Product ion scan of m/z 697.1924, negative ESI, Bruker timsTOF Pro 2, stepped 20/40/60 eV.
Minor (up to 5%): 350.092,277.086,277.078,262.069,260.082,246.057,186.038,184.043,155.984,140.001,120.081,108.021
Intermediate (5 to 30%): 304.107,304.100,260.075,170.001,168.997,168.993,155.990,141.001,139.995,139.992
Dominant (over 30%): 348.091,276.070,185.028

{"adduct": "[2M-H]-", "formula": "C17H19NO5S", "precursor_ion": "C34H37N2O10S2-", "fragments": "348.091 C17H18NO5S-, 276.070 C14H14NO3S-, 260.075 C14H14NO2S-, 185.028 C8H9O3S-, 141.001 C6H5O2S-", "smiles": "CCOc1ccc(S(=O)(=O)N(C)c2ccc(C)cc2)cc1C(=O)O"}
